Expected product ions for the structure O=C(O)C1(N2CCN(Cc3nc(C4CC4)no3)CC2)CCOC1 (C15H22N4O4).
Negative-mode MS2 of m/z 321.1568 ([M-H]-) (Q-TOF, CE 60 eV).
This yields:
67.0300; 14 [C3H3N2-] / 69.0460; 29 [C3H5N2-] / 82.0666; 5 [C5H8N-] / 95.0251; 6 [C4H3N2O-] / 108.0325; 3 / 109.0781; 3 [C6H9N2-] / 121.0402; 100 [C6H5N2O-] / 121.0772; 2 [C7H9N2-] / 122.0477; 21 / 133.0770; 3 [C8H9N2-] / 147.0561; 4 [C8H7N2O-] / 183.0796; 8
